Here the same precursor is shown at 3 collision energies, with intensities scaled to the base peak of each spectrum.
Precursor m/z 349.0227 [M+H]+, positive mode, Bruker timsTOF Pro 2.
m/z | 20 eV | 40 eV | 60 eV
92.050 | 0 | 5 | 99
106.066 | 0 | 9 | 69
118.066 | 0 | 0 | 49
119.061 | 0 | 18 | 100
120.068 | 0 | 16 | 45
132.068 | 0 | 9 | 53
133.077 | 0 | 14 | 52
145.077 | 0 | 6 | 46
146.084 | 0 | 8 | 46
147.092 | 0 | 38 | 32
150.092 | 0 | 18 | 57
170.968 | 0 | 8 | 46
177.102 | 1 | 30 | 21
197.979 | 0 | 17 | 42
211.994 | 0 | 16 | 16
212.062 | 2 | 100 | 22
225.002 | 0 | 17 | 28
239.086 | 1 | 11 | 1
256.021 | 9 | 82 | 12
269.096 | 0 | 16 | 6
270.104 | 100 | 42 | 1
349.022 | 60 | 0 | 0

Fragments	270.104 C12H18N2O3S+, 269.096 C12H17N2O3S+, 256.021 C10H13BrN2O+, 239.086 C11H15N2O2S+, 225.002 C9H10BrN2+, 212.062 C9H12N2O2S+, 211.994 C8H9BrN2+, 197.979 C7H7BrN2+
Formula	C12H17BrN2O3S
Smiles	CCS(=O)(=O)Nc1cc(N2CCOCC2)ccc1Br
Name	N-[2-bromo-5-(morpholin-4-yl)phenyl]ethane-1-sulfonamide
